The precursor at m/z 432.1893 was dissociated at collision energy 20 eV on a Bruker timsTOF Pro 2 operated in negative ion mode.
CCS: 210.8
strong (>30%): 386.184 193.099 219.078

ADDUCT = [M+HCOO]-
NEUTRAL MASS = 387.1907
CANDIDATE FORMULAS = C19H25N5O4 (+1.1 ppm), C15H33NO8S (-4.1 ppm), C9H23F6N9O (-4.9 ppm), C16H35ClFN3S2 (-8.8 ppm), C12H25ClF3N9 (+9.7 ppm); 70 CHNOPSFCl formulas within 10 ppm
FORMULA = C19H25N5O4
GROUPS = amide, methoxy, urea, benzene ring, pyrazole
SMILES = COc1cccc(C(=O)NCCNC(=O)Nc2cnn(CC3CCCO3)c2)c1
NAME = 3-methoxy-N-{2-[({1-[(oxolan-2-yl)methyl]-1H-pyrazol-4-yl}carbamoyl)amino]ethyl}benzamide
